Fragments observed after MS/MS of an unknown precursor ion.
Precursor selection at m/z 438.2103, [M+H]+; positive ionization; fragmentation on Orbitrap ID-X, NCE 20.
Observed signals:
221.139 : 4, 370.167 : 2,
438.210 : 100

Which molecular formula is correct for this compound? C21H26F3N5O2. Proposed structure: Cc1nc(N2CCOCC2)cc(N2CCN(Cc3ccc(OC(F)(F)F)cc3)CC2)n1.
